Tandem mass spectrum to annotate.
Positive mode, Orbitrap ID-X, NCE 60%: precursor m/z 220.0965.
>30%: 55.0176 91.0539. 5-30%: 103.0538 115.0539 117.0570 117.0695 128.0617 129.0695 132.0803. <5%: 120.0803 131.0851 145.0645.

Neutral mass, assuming [M+H]+: 220.0965 - 1.0073 = 219.0892 Da.
5 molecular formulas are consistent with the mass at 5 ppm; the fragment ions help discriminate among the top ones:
C10H15F2NS -0.5 ppm, 38%
C12H13NO3 -1.5 ppm, 100%
C6H14N5O2P +3.3 ppm, 56%
best_formula=C12H13NO3 ppm_error=-1.5 rdbe=7
Assigned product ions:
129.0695 C10H9+, loss of C2H5NO3
117.0695 C9H9+, loss of C3H5NO3
115.0539 C9H7+, loss of C3H7NO3
91.0539 C7H7+, loss of C5H7NO3
55.0176 C3H3O+, loss of C9H11NO2
Each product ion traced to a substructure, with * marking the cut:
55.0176 *CCC(*)=O
Identity: 6-oxo-3-phenylpiperidine-3-carboxylic acid, C12H13NO3, structure O=C1CCC(C(=O)O)(c2ccccc2)CN1.
Be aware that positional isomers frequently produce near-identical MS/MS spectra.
